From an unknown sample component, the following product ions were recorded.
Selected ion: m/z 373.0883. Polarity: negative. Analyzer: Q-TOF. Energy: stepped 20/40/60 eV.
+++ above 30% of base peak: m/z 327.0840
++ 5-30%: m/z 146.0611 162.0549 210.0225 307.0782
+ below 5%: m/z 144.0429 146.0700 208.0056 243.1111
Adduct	[M+HCOO]-
Formula	C14H17FN2O4S
Name	7-{[(2S,4S)-4-fluoro-2-(hydroxymethyl)pyrrolidin-1-yl]sulfonyl}-1,2,3,4-tetrahydroisoquinolin-1-one
Smiles	O=C1NCCc2ccc(S(=O)(=O)N3CC(F)CC3CO)cc21
